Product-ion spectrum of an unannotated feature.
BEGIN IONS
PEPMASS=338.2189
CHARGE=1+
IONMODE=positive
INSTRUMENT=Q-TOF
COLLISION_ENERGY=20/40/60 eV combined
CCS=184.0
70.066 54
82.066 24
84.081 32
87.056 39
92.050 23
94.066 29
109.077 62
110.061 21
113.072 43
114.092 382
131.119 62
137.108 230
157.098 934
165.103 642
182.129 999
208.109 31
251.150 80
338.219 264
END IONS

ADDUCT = [M+H]+
NEUTRAL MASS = 337.2114
PRECURSOR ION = C16H28N5O3+
FRAGMENTS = 182.129 C9H16N3O+; 165.103 C9H13N2O+; 157.098 C7H13N2O2+; 137.108 C8H13N2+; 114.092 C6H12NO+
FORMULA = C16H27N5O3
RDBE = 6
GROUPS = tertiary amine, urea, morpholine
SMILES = CCc1n[nH]c(=O)c(CNC(=O)NCCN2CCOCC2)c1CC
